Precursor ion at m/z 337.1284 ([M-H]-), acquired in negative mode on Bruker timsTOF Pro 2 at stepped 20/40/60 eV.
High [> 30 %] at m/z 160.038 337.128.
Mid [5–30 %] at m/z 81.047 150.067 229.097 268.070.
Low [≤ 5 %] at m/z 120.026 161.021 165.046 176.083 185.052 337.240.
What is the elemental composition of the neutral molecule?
C16H17F3N4O
What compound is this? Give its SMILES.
Cc1ncc(C(=O)N2CCN(c3cccc(C(F)(F)F)c3)CC2)[nH]1
